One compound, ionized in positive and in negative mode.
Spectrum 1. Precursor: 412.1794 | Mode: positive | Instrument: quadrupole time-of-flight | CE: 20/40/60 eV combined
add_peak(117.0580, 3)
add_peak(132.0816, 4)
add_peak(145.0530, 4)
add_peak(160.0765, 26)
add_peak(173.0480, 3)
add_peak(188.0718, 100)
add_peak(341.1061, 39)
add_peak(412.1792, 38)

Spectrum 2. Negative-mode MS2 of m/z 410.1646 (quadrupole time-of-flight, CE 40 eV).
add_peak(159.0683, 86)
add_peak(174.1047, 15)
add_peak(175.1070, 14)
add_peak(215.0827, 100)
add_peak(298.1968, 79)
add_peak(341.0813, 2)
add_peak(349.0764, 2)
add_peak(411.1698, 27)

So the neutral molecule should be 411.1721 from 412.1794 as [M+H]+; 411.1719 from 410.1646 as [M-H]-.
{"formula": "C23H26ClN3O2", "fragments": "from the [M-H]- precursor, 215.0827 C12H11N2O2-", "smiles": "CC1(C)C(=O)Nc2cc(C(=O)NCC(c3ccccc3Cl)N3CCCC3)ccc21"}
